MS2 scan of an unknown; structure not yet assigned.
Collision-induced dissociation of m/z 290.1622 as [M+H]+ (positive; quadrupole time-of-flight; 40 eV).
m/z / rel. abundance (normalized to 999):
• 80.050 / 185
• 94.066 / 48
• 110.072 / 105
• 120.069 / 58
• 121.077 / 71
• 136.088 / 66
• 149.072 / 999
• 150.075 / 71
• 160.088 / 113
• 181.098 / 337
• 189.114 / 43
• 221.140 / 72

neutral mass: 289.1539
formula: C14H19N5O2
smiles: COC1CC(c2nc(C3CC3)n[nH]2)N(Cc2ccon2)C1
